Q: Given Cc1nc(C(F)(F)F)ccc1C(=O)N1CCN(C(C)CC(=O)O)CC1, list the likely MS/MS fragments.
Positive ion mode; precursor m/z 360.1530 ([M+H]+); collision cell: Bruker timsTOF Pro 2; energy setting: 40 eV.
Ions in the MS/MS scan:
140.031 3 C7H4F2N+
160.037 46 C7H5F3N+
178.048 2
188.032 100 C8H5F3NO+
190.049 2
231.075 11 C10H10F3N2O+
257.090 42 C12H12F3N2O+
300.133 49 C16H18N3O3+
Ion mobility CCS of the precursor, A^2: 188.7
